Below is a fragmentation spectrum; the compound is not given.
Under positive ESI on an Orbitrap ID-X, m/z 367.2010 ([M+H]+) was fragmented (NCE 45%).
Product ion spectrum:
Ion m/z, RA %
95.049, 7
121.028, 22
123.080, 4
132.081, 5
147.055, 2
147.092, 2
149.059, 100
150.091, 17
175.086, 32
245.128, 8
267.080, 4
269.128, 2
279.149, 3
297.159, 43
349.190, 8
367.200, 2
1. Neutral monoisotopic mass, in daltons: 366.1943
2. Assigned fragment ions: 349.190 C22H25N2O2+, 297.159 C18H21N2O2+, 245.128 C14H17N2O2+, 175.086 C10H11N2O+, 149.059 C9H9O2+, 132.081 C9H10N+, 121.028 C7H5O2+, 95.049 C6H7O+
3. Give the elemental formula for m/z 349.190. C22H25N2O2+
4. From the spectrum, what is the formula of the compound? C22H26N2O3
5. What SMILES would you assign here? CCOc1ccc(C(=O)Nc2ccc3c(c2)N(C(=O)C(C)C)CCC3)cc1
